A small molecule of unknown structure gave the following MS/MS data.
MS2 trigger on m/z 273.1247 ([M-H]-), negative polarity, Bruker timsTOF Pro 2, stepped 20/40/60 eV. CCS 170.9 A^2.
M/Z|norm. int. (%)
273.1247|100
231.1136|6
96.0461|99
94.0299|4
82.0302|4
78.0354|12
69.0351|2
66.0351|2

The [M-H]- assignment implies a neutral mass of 273.1247 + 1.0073 = 274.1320 Da.
Mass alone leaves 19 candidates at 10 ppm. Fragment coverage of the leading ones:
C15H18N2O3 +0.9 ppm, 100%
C8H18N8OS -1.6 ppm, 100%
C12H19FN2O4 -3.3 ppm, 100%
C10H19ClN6O +4.0 ppm, 100%
C9H19N6O2P +4.6 ppm, 100%
Equal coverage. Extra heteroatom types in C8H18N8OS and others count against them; C15H18N2O3 stands (+0.9 ppm, RDBE 8).
Main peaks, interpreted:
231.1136 C13H15N2O2-, loss of C2H2O
96.0461 C5H6NO-, loss of C10H11NO2
94.0299 C5H4NO-, loss of C10H13NO2
82.0302 C4H4NO-, loss of C11H13NO2
78.0354 C5H4N-, loss of C10H13NO3
The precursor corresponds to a C15H18N2O3 species with structure CCOCc1ccc(NC(=O)Cc2cc(C)on2)cc1.
